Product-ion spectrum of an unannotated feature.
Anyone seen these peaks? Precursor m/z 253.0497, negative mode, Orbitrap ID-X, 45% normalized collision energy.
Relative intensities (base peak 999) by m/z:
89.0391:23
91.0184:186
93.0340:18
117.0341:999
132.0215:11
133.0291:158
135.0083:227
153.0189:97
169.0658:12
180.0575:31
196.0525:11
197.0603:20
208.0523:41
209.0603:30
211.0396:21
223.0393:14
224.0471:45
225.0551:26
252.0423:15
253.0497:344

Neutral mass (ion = [M-H]-): 253.0497 + 1.0073 = 254.0570 Da.
5 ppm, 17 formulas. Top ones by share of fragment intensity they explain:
C13H12F2OS -2.8 ppm, 86%
C15H10O4 -3.7 ppm, 100%
C6H12FN4O4P -4.1 ppm, 100%
Coverage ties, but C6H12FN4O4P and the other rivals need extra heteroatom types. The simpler C15H10O4 is right (-3.7 ppm; RDBE 11).
Fragment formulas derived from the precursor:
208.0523 C14H8O2-, loss of CHO2
133.0291 C8H5O2-, loss of C7H4O2
117.0341 C8H5O-, loss of C7H4O3
91.0184 C6H3O-, loss of C9H6O3
Annotated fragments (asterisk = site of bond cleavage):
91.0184 *c1ccc(O)cc1
Structure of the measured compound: 7,4'-Dihydroxyflavone, C15H10O4, O=c1cc(-c2ccc(O)cc2)oc2cc(O)ccc12.
Usual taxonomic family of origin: Fabaceae
